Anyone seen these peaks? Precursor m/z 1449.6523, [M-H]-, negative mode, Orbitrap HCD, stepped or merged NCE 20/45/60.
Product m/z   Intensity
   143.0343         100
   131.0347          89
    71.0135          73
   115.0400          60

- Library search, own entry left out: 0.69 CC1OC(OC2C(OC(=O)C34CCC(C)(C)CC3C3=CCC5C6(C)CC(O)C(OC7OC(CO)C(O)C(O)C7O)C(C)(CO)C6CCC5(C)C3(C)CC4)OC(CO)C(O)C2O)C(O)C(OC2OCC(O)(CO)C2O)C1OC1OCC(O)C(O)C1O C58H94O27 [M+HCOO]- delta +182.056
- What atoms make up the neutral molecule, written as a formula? C68H106O33
- Structure, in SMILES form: CC=C(C)C(=O)OC1C(OC(C)=O)C23C(O)OC4(CCC5C6(C)CCC(OC7OC(C(=O)O)C(O)C(OC8OC(CO)C(O)C(O)C8OC8OC(C)C(O)C(O)C8OC8OCC(O)C(O)C8O)C7OC7OC(CO)C(O)C(O)C7O)C(C)(C)C6CCC5(C)C4(C)CC2OC(C)=O)C3CC1(C)C
